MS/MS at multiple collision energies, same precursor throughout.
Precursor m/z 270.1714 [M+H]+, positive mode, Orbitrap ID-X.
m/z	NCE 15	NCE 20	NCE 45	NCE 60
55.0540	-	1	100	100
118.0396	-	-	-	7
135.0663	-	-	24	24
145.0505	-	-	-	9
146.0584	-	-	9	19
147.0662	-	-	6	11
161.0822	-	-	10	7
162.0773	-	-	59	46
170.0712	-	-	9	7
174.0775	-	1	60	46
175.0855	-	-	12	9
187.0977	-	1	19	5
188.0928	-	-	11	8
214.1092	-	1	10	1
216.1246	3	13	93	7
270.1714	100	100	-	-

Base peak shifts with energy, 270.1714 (C15H20N5+) first, then 55.0540 (C4H7+) at the top of the ramp.
FRAGMENTS: 216.1246 C11H14N5+; 214.1092 C11H12N5+; 188.0928 C9H10N5+; 175.0855 C8H9N5+; 174.0775 C8H8N5+; 162.0773 C7H8N5+; 147.0662 C7H7N4+; 146.0584 C7H6N4+
FORMULA: C15H19N5
SMILES: Nc1ccc2c(N(CC3CC3)CC3CC3)ncnc2n1
